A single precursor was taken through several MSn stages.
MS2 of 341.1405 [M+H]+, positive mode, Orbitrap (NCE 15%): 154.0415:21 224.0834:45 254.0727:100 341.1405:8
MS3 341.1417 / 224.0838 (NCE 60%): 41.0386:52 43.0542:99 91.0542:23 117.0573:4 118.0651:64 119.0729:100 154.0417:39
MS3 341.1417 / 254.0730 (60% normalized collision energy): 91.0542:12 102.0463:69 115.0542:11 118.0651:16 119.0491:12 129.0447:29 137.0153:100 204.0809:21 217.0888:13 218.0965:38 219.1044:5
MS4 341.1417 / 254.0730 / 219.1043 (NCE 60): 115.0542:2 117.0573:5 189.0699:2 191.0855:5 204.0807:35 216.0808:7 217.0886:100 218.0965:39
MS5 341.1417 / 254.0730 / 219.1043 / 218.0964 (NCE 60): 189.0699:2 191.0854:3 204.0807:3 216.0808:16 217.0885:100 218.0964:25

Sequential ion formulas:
C20H22ClN2O+, minus C8H7N gives C12H15ClNO+
C20H22ClN2O+, minus C4H9NO gives C16H13ClN+, minus Cl gives C16H13N+, minus H gives C16H12N+
Q: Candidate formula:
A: C20H21ClN2O
Q: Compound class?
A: Indoles
Q: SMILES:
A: CC(C)C(=O)NCC(c1ccccc1Cl)c1c[nH]c2ccccc12
